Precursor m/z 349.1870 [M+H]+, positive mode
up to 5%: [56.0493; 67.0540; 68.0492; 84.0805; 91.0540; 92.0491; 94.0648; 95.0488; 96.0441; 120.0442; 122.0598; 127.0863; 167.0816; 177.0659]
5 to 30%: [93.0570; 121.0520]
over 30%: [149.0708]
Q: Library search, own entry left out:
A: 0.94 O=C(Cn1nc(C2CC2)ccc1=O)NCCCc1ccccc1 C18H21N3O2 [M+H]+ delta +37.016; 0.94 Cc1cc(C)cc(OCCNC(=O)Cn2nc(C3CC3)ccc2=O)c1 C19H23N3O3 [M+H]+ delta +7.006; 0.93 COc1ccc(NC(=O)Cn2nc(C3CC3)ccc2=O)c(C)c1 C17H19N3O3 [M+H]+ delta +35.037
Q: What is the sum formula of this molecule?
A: C17H24N4O4
Q: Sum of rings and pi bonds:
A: 8
Q: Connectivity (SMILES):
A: CCOC(=O)N1CCC(NC(=O)Cn2nc(C3CC3)ccc2=O)CC1
Q: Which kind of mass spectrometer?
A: Orbitrap ID-X
Q: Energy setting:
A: NCE 60
